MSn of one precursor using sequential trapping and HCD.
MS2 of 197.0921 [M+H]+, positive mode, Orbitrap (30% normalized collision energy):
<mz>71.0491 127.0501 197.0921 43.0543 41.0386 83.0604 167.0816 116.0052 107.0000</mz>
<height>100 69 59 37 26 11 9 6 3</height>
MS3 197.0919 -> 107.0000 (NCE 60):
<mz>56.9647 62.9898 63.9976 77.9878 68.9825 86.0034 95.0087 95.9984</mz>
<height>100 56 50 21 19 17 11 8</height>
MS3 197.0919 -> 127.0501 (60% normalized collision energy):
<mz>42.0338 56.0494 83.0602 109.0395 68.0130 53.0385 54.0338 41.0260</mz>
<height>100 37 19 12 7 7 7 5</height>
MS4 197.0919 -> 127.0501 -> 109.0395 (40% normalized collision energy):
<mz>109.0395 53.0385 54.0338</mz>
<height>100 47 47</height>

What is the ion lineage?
C9H13N2O3+ -(C4H12NO)-> C5HNO2+
C9H13N2O3+ -(C4H6O)-> C5H7N2O2+ -(H2O)-> C5H5N2O+
Q: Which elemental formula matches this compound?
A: C9H12N2O3
Q: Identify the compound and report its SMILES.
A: Cc1nn(C2CCOC2)cc1C(=O)O
